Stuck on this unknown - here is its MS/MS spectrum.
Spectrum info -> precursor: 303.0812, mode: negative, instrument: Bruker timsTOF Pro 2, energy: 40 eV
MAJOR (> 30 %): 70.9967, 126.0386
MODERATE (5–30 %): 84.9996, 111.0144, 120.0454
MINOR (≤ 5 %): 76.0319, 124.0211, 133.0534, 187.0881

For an [M-H]- ion, the uncharged species has mass 303.0812 + 1.0073 = 304.0885 Da.
Accurate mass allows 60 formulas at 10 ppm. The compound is C15H16N2O3S (+1.0 ppm, 9 rings plus double bonds).
Identify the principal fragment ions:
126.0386 C6H8NS-, loss of C9H7NO3
120.0454 C7H6NO-, loss of C8H9NO2S
111.0144 C5H5NS-, loss of C10H10NO3
84.9996 C3H3NS-, loss of C12H12NO3
Bond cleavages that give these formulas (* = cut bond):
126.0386 *C(C)c1nc(C)cs1
120.0454 *NC(=O)c1ccc(*)cc1
84.9996 *c1csc(*)n1
Matched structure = 4-{[2-(4-methyl-1,3-thiazol-2-yl)propyl]carbamoyl}benzoic acid, C15H16N2O3S, c1cc(C(=O)NCC(C)c2nc(C)cs2)ccc1C(=O)O
